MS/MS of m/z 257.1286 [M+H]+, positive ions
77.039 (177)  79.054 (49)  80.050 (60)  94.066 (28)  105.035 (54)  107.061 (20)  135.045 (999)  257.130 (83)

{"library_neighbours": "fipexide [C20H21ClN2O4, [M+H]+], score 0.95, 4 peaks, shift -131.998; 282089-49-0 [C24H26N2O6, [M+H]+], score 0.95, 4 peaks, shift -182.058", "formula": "C15H16N2O2", "fragments": "135.045 C8H7O2+; 105.035 C7H5O+; 80.050 C5H6N+; 79.054 C6H7+; 77.039 C6H5+", "groups": "secondary amine; benzene ring; pyridine", "smiles": "CC(NCc1ccc2c(c1)OCO2)c1ccncc1", "instrument": "Bruker timsTOF Pro 2", "collision_energy": "stepped 20/40/60 eV", "ccs": "159.5"}
